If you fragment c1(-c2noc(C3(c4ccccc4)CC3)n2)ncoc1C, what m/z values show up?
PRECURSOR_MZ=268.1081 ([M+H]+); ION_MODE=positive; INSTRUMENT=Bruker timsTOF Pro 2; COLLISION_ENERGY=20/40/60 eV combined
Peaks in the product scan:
268.1086  3 | 145.0652  4 | 117.0704  100 | 115.0545  52 | 91.0546  29
